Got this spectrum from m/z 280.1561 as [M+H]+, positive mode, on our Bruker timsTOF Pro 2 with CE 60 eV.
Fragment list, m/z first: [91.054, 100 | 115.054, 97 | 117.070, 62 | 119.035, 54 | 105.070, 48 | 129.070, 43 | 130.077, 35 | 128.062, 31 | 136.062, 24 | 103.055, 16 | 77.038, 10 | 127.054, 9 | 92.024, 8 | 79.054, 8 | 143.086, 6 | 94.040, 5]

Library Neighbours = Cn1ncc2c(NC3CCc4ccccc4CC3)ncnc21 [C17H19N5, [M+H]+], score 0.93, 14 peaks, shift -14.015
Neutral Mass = 279.1484
Candidate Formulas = C16H17N5 (+1.5 ppm), C13H18FN5O (-2.6 ppm), C12H25NO4S (-5.8 ppm), C10H19F2N5O2 (-6.7 ppm); 14 CHNOPSFCl formulas within 10 ppm
Formula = C16H17N5
Fragments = 130.077 C10H10+; 129.070 C10H9+; 128.062 C10H8+; 119.035 C5H3N4+; 117.070 C9H9+; 115.054 C9H7+; 105.070 C8H9+; 91.054 C7H7+
Rdbe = 11
Groups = benzene ring; imidazole; pyrimidine
Smiles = c1ccc2c(c1)CCC(CNc1ncnc3nc[nH]c13)C2
Name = N-[(1,2,3,4-tetrahydronaphthalen-2-yl)methyl]-7H-purin-6-amine
